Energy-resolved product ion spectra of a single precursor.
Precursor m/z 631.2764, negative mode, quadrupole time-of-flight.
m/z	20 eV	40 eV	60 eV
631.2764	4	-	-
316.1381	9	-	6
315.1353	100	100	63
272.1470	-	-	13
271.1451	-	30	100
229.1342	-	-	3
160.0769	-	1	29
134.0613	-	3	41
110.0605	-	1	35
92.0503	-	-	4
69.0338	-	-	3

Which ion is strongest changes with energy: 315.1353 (C17H19N2O4-) at the low end, 271.1451 (C16H19N2O2-) at the high end.
ADDUCT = [2M-H]-
FRAGMENTS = 315.1353 C17H19N2O4-; 271.1451 C16H19N2O2-; 160.0769 C10H10NO-; 134.0613 C8H8NO-; 110.0605 C6H8NO-
FORMULA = C17H20N2O4
SMILES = Cc1cc(C(=O)O)cc(C(=O)NC(C)Cc2c(C)noc2C)c1
